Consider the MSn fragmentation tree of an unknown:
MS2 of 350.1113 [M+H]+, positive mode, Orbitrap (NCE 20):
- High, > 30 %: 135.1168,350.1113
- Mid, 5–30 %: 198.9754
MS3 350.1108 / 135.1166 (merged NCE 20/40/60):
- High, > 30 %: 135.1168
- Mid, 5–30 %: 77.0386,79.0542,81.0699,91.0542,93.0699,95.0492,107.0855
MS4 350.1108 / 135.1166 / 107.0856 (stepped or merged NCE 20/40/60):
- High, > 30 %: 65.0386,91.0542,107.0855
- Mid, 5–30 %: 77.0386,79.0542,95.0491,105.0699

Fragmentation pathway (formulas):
C18H25BrNO+, minus C8H10BrNO gives C10H15+, minus C2H4 gives C8H11+
Formula	C18H24BrNO
Smiles	C1C2CC3CC(C2)CC1(NCc1cc(Br)ccc1OC)C3
Name	ABMA
